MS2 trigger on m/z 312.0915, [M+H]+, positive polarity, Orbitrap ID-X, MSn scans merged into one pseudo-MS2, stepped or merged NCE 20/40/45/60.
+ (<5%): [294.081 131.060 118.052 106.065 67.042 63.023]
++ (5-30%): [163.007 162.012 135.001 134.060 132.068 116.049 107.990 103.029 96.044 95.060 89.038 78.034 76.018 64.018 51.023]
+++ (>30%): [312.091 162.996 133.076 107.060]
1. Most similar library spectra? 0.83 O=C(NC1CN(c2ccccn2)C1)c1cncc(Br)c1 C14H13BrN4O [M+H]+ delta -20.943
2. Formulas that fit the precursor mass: C15H13N5OS (+0.5 ppm), C9H18ClF4N3S (-1.2 ppm), C13H15FN3O3P (+2.3 ppm), C9H16Cl2FN7 (+4.5 ppm), C8H16F3NO8 (+4.6 ppm); 26 CHNOPSFCl formulas within 5 ppm
3. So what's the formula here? C15H13N5OS
4. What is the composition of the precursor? C15H14N5OS+
5. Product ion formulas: 162.996 C7H3N2OS+; 133.076 C8H9N2+; 107.060 C6H7N2+
6. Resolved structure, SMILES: O=C(NC1CN(c2ccccn2)C1)c1ccc2nsnc2c1
